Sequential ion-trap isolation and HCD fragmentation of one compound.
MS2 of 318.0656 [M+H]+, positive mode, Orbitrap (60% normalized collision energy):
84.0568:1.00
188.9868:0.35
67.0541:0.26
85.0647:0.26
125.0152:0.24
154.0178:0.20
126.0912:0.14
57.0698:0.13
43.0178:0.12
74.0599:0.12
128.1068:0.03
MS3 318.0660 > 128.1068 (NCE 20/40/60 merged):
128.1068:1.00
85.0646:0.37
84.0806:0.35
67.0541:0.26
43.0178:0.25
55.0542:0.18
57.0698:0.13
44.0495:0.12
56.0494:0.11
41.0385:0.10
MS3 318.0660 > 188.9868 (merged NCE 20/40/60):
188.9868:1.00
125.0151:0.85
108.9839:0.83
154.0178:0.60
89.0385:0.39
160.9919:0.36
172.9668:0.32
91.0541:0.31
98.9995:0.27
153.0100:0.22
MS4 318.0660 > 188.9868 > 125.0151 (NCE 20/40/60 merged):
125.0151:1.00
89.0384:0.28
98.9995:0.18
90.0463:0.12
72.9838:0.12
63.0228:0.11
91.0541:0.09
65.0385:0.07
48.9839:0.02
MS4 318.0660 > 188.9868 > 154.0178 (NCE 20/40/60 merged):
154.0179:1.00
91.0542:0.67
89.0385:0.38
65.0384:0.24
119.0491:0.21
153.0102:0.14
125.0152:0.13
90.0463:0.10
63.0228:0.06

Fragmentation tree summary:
C14H18Cl2NO3+ -(C7H4Cl2O2)-> C7H14NO+
C14H18Cl2NO3+ -(C6H11NO2)-> C8H7Cl2O+ -(CHClO)-> C7H6Cl+
C14H18Cl2NO3+ -(C6H11NO2)-> C8H7Cl2O+ -(Cl)-> C8H7ClO+
1. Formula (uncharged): C14H17Cl2NO3
2. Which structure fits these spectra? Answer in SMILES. CC(Oc1ccc(Cl)cc1Cl)C(=O)NCC1CCCO1
